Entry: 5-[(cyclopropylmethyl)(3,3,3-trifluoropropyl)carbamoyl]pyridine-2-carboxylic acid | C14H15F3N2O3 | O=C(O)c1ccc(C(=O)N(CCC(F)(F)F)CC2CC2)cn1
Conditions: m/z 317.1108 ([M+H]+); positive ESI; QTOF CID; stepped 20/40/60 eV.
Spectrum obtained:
78.0337 8
106.0289 4
124.0372 2
126.0526 3
166.0847 9
194.0793 26
271.1059 100
289.1170 5
299.1007 66
317.1110 62
